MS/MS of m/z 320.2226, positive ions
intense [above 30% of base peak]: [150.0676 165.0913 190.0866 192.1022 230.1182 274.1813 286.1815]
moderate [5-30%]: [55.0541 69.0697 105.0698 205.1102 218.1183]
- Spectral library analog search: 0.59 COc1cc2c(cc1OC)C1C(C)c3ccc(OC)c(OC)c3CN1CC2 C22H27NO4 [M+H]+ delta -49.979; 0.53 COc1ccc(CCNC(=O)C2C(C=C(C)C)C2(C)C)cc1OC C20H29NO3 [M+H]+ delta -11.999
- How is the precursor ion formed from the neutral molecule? [M+H]+
- Which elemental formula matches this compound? C19H29NO3
- IHD? 6
- State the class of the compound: Organoheterocyclic compounds / Tetrahydroisoquinolines
- Putative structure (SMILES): COc1cc2c(cc1OC)C1CC(O)C(CC(C)C)CN1CC2
- Instrument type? Orbitrap ID-X
- Which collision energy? NCE 60
